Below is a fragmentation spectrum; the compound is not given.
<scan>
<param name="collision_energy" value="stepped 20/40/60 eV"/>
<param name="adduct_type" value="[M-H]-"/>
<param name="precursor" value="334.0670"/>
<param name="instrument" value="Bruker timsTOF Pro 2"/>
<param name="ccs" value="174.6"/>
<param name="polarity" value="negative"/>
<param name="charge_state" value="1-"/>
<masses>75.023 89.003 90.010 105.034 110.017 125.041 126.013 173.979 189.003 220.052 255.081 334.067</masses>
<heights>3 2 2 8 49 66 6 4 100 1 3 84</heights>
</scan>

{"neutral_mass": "335.0740", "formula": "C15H14FN3O3S", "rdbe": "10", "groups": "methoxy; aniline nitrogen; nitrile; sulfonamide; benzene ring; aryl fluoride", "smiles": "CNc1ccc(C#N)cc1NS(=O)(=O)c1ccc(OC)c(F)c1"}
